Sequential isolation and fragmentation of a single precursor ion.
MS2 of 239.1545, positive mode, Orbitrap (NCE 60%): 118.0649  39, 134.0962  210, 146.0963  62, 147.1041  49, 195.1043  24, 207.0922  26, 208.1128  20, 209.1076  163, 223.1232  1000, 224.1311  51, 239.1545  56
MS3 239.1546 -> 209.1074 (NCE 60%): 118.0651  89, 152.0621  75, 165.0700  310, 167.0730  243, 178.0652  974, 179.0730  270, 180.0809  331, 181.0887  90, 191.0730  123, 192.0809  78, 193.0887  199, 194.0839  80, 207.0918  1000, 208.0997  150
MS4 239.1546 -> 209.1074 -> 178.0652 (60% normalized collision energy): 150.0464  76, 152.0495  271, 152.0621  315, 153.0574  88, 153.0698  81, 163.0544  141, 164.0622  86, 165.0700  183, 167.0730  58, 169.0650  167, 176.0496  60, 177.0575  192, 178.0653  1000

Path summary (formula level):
C16H19N2+ -(C2H6)-> C14H13N2+ -(CH5N)-> C13H8N+
Ion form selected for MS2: [M]+. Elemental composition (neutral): C16H19N2+. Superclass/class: Benzenoids > Benzene and substituted derivatives > Styrenes. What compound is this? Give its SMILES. CN(C)c1ccc(C=Cc2cccc[n+]2C)cc1. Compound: N,N-dimethyl-4-[2-(1-methylpyridin-1-ium-2-yl)ethenyl]aniline.
